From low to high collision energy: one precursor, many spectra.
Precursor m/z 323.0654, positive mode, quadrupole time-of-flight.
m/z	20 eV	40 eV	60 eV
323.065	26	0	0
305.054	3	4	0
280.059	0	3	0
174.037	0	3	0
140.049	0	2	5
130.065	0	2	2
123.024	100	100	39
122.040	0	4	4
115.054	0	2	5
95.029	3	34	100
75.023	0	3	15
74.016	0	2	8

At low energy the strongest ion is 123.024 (C7H4FO+), but at high energy 95.029 (C6H4F+) outgrows it.
Question: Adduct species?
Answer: [M+H]+
Question: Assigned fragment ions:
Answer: 123.024 C7H4FO+; 95.029 C6H4F+; 75.023 C6H3+
Question: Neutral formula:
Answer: C18H11FN2OS
Question: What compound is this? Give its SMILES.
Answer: N#Cc1cc(-c2ccccc2)sc1NC(=O)c1ccc(F)cc1
